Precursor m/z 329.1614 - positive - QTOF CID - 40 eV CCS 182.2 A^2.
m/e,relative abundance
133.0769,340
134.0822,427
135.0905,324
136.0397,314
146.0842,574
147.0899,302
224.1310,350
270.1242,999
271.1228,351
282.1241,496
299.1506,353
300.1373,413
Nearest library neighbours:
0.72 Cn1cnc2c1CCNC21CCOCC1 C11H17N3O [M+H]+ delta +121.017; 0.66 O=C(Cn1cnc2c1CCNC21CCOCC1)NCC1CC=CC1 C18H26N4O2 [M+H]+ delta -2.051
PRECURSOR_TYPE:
[M+H]+
Which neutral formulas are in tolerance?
C16H28Cl2F2 (+1.6 ppm), C17H20N4O3 (+1.8 ppm), C11H22F2N4O5 (-5.2 ppm), C16H24O7 (+5.9 ppm), C10H17FN10O2 (+6.5 ppm); 45 CHNOPSFCl formulas within 10 ppm
Elemental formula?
C17H20N4O3
Which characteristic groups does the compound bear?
tertiary amine; nitro; benzene ring; imidazole
Suggested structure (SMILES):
O=[N+]([O-])c1ccc(CN2CCc3nc[nH]c3C23CCOCC3)cc1
